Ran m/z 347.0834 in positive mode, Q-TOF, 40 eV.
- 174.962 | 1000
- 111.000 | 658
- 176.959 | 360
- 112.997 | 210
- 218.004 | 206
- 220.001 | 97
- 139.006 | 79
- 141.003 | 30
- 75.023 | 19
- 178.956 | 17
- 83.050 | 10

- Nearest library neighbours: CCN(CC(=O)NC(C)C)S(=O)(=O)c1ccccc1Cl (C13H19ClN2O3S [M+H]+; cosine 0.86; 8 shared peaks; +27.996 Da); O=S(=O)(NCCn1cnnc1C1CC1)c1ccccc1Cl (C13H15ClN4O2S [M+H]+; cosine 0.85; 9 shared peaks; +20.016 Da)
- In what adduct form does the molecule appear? [M+H]+
- Best-fit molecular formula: C14H19ClN2O4S
- Assign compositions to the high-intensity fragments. 218.004 C8H9ClNO2S+, 174.962 C6H4ClO2S+, 111.000 C6H4Cl+
- DBE: 6
- Substructures: amide; sulfonamide; benzene ring; aryl chloride
- Which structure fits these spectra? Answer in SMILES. c1cc(Cl)ccc1S(=O)(=O)N(C)CC(=O)NCC1CCOC1
